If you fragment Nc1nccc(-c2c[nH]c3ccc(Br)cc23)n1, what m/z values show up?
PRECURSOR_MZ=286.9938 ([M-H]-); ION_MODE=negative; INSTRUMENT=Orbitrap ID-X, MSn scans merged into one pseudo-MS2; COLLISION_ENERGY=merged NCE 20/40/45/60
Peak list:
m/z int label
41.014 0.44
50.003 0.18
65.014 0.08
78.919 0.64 Br-
92.025 0.73 C4H2N3-
139.030 0.08
193.961 0.69 C8H5BrN-
217.961 0.02
218.956 0.31
244.972 0.20
286.994 1.00 C12H8BrN4-
